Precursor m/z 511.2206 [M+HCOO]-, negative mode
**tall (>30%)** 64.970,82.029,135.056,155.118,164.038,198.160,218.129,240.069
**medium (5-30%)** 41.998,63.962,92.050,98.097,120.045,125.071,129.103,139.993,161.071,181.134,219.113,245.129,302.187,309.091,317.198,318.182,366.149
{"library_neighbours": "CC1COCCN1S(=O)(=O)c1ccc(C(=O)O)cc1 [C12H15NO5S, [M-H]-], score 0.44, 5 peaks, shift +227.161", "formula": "C22H34N4O5S", "smiles": "CCC(C)NC(=O)CN1CCN(C(=O)c2ccc(S(=O)(=O)NCC3CCCO3)cc2)CC1", "instrument": "Orbitrap ID-X", "collision_energy": "NCE 60"}
